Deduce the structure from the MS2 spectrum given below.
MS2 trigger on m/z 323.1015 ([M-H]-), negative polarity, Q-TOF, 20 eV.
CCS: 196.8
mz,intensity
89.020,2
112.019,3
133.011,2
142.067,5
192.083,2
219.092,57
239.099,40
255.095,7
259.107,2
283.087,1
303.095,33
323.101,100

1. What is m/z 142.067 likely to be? C10H8N-
2. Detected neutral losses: FH (hydrogen fluoride) to 303.095
3. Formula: C16H15F3N2O2
4. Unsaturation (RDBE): 9
5. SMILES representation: O=C(O)C1CN(Cc2cccc3cccnc23)CC1C(F)(F)F
